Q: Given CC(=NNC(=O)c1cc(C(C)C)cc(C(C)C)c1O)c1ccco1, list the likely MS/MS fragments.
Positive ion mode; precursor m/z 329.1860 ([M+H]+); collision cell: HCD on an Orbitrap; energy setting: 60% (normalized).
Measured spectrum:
MEDIUM: 151.0498,97.0756,80.0490,57.0444. STRONG: 205.1222,125.0705,108.0439,81.0330.
